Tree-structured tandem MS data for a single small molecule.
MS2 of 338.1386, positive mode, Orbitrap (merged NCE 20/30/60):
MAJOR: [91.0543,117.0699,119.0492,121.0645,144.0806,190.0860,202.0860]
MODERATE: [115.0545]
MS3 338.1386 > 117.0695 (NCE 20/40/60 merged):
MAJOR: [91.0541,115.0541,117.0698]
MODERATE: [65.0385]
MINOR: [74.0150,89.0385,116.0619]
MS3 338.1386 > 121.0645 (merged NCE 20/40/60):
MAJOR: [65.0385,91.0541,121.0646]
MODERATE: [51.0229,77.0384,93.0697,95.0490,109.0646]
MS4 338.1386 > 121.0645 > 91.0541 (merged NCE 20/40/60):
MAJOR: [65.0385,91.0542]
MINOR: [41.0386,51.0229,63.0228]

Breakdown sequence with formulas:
C20H20NO4+ -(C12H11NO3)-> C8H9O+ -(CH2O)-> C7H7+
ADDUCT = [M+H]+
FORMULA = C20H19NO4
SMILES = Cc1ccc(-c2cc(COC(=O)COc3ccccc3C)no2)cc1
